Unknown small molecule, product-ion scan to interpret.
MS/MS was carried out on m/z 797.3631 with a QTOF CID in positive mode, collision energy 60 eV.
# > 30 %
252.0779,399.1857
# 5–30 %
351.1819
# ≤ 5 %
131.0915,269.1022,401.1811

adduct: [2M+H]+
formula: C21H26N4O2S
smiles: CCC(CC)(CNC(=O)c1cccc(-c2c[nH]c3nc(=O)n(C)c-3c2)c1)SC
